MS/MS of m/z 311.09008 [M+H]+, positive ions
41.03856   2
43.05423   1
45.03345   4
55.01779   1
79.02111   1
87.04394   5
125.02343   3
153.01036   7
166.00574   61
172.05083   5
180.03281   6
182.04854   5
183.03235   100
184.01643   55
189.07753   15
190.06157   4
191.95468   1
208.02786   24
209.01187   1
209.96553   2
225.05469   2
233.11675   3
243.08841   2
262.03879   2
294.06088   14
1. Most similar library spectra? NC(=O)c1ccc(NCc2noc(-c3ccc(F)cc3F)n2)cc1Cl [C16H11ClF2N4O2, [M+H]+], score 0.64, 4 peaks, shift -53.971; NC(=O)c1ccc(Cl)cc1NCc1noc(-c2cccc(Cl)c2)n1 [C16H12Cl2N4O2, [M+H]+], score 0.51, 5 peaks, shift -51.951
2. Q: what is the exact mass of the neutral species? 310.0833
3. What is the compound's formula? C13H15ClN4O3
4. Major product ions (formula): 208.02786 C9H7ClN3O+, 189.07753 C9H9N4O+, 183.03235 C8H8ClN2O+, 182.04854 C8H9ClN3+, 180.03281 C8H7ClN3+, 172.05083 C9H6N3O+, 166.00574 C8H5ClNO+, 153.01036 C8H6ClO+
5. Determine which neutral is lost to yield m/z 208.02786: C4H9NO2
6. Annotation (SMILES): n1c(CNc2ccc(Cl)cc2C(N)=O)noc1CCOC
7. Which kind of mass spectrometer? Orbitrap ID-X
8. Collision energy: NCE 20
